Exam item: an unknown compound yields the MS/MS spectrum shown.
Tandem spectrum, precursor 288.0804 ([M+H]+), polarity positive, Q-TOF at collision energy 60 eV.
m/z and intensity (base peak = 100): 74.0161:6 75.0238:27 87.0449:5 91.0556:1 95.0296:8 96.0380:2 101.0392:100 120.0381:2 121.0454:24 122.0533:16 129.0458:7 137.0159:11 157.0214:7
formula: C13H15ClFNO3
smiles: CC(NC(=O)C1COCCO1)c1ccc(F)cc1Cl
